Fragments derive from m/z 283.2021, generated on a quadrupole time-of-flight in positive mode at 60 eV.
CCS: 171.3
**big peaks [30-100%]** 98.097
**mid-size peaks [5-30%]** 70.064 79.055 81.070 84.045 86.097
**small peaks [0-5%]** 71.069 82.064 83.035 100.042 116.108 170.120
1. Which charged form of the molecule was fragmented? [M+H]+
2. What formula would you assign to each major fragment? 98.097 C6H12N+; 86.097 C5H12N+; 84.045 C4H6NO+; 81.070 C6H9+; 79.055 C6H7+
3. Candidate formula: C15H26N2O3
4. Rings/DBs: 4
5. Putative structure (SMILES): N1(CC(C)C)CC(C(=O)N2CCCC(O)C2C)CC1=O
